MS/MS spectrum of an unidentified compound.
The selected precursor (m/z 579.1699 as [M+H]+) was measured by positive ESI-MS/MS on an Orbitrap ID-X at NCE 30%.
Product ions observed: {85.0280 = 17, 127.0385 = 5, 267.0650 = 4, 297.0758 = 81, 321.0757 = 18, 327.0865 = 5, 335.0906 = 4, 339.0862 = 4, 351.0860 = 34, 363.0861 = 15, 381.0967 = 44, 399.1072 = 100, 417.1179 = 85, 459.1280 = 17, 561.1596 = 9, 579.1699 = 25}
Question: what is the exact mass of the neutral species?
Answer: 578.1636
Question: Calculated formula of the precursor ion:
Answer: C27H31O14+
Question: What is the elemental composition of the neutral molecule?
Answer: C27H30O14
Question: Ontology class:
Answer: Phenylpropanoids and polyketides / Isoflavonoids
Question: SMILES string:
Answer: c1(OC2OC(CO)C(O)C(O)C2O)ccc(-c2coc3c(C4OC(CO)C(O)C(O)C4O)c(O)ccc3c2=O)cc1
